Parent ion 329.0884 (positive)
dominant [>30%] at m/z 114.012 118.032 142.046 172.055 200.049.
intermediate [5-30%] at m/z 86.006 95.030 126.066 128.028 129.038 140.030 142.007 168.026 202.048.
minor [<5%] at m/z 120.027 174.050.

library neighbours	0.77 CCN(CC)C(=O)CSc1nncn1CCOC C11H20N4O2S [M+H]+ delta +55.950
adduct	[M+H]+
candidate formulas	C13H14F2N4O2S (+1.7 ppm), C10H15F3N4O3S (-1.7 ppm), C8H9F5N8O (-2.5 ppm), C10H21ClN4O2S2 (+5.1 ppm), C12H19Cl2F5 (+8.3 ppm); 84 CHNOPSFCl formulas within 10 ppm
formula	C13H14F2N4O2S
precursor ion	C13H15F2N4O2S+
fragments	200.049 C7H10N3O2S+; 142.046 C7H6F2N+; 114.012 C3H4N3S+
smiles	Fc1ccc(F)cc1NC(=O)CSc1nncn1CCOC
instrument	Bruker timsTOF Pro 2
collision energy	40 eV
ccs	174.0
